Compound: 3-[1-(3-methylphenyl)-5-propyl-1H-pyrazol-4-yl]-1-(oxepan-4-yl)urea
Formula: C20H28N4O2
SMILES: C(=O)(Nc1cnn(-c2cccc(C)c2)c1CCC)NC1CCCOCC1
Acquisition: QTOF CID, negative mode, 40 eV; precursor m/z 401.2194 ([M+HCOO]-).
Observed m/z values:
strong (>30%): 144.0694 187.1234 214.1343
weak (<5%): 145.0797 215.1322 355.2095
CCS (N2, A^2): 218.8
